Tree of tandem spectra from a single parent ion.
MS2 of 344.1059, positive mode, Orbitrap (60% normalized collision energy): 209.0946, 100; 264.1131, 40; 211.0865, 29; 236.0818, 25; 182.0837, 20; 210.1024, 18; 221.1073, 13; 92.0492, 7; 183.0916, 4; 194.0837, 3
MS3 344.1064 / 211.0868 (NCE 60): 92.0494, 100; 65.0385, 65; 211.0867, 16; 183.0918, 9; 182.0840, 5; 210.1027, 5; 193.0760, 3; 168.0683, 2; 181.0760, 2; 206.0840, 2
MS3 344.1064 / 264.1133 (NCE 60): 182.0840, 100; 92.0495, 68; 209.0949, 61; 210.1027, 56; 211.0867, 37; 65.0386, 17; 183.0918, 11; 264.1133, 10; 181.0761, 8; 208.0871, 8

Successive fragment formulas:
C17H18N3O3S+, minus CH4O2S gives C16H14N3O+
{"adduct": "[M+H]+", "formula": "C17H17N3O3S", "smiles": "CS(=O)(=O)CCC(=O)Nc1ccc(-n2cnc3ccccc32)cc1"}
